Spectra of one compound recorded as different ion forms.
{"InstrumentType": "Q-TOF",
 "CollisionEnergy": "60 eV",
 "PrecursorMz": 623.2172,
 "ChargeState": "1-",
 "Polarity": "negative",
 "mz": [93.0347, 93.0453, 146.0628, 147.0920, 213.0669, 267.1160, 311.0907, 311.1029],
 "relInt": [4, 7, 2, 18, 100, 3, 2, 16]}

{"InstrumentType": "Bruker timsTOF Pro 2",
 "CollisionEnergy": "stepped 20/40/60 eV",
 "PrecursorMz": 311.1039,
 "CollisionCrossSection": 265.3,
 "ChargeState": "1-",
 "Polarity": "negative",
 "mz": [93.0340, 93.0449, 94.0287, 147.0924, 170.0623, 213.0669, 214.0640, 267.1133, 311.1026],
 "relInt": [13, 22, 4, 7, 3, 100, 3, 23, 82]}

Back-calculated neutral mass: 312.1122 from 623.2172 as [2M-H]-, 312.1112 from 311.1039 as [M-H]-.
{"formula": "C17H16N2O4", "fragments": "from the [M-H]- precursor, 267.1133 C16H15N2O2-, 213.0669 C12H9N2O2-, 94.0287 C5H4NO-, 93.0340 C6H5O-", "smiles": "O=C(O)C1CCN(C(=O)c2ccccc2Oc2cccnc2)C1"}
